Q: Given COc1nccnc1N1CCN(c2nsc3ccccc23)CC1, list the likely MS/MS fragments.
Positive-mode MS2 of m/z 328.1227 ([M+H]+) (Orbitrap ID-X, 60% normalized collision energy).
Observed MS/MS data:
177.0482 = 100
152.0818 = 71
125.0709 = 70
136.0216 = 26
97.0760 = 22
83.0603 = 15
150.0372 = 12
109.0106 = 12
